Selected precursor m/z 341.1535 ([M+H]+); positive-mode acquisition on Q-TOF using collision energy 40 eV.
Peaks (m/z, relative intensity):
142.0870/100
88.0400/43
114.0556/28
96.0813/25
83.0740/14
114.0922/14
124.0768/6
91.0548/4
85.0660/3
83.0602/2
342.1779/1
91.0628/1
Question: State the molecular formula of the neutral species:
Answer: C16H24N2O4S
Question: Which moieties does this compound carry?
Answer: carboxylic acid, tertiary amine, sulfonamide, benzene ring, piperidine
Question: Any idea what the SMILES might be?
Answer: c1cccc(CCC)c1S(=O)(=O)NC1CCN(CC(=O)O)CC1
Question: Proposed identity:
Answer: 2-[4-(2-propylbenzenesulfonamido)piperidin-1-yl]acetic acid
